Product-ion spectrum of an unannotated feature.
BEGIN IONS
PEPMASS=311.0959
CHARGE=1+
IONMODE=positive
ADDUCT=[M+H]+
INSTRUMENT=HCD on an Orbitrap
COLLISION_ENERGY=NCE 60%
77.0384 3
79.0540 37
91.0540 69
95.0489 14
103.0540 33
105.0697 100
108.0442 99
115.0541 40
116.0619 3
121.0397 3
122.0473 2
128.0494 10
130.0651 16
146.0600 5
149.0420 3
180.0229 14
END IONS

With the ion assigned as [M+H]+, the free molecule has mass 311.0959 - 1.0073 = 310.0886.
Candidates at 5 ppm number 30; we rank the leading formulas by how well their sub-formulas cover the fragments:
C16H14N4OS -0.7 ppm, 100%
C13H15FN4O2S -4.4 ppm, 100%
C13H12F2N4O3 +2.8 ppm, 96%
C18H15ClN2O +4.3 ppm, 96%
C17H15N2O2P +4.9 ppm, 96%
Equal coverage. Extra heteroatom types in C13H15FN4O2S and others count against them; C16H14N4OS stands (-0.7 ppm, RDBE 12).
Fragment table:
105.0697 C8H9+, loss of C8H6N4OS
103.0540 C8H7+, loss of C8H8N4OS
91.0540 C7H7+, loss of C9H8N4OS; benzyl/tropylium
79.0540 C6H7+, loss of C10H8N4OS
Structure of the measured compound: 3-(2-methyl-3-furyl)-6-(2-phenylethyl)[1,2,4]triazolo[3,4-b][1,3,4]thiadiazole, C16H14N4OS, Cc1occc1-c1nnc2sc(CCc3ccccc3)nn12.
